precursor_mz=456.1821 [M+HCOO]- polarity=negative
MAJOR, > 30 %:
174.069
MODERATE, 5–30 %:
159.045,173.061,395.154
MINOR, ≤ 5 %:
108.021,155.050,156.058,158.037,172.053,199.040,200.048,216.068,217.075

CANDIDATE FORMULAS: C24H26FNO4 (-1.7 ppm), C17H26FN7O2S (-3.3 ppm), C21H30FNO4S (-9.9 ppm); 104 CHNOPSFCl formulas within 10 ppm
FORMULA: C24H26FNO4
PRECURSOR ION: C25H27FNO6-
SMILES: COc1ccc2c(c1)C1(CCO2)CC1C(=O)NC1(c2cccc(F)c2)CCOCC1
INSTRUMENT: Bruker timsTOF Pro 2
COLLISION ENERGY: 60 eV
CCS: 206.1
